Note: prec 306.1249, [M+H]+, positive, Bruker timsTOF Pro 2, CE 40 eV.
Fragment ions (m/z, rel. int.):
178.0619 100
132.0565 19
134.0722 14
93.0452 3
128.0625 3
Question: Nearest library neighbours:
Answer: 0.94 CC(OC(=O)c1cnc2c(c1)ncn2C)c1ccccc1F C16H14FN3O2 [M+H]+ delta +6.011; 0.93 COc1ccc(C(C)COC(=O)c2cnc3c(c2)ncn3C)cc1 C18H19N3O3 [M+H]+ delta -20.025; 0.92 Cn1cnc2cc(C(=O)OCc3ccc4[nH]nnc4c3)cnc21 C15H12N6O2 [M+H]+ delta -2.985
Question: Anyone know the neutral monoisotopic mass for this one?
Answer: 305.1164
Question: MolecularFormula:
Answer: C18H15N3O2
Question: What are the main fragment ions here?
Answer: 178.0619 C8H8N3O2+, 134.0722 C7H8N3+, 132.0565 C7H6N3+, 128.0625 C10H8+
Question: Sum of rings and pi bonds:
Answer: 13
Question: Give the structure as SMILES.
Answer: C#CC(Cc1ccccc1)OC(=O)c1cnc2c(c1)ncn2C
Question: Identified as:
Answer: 1-phenylbut-3-yn-2-yl 3-methyl-3H-imidazo[4,5-b]pyridine-6-carboxylate
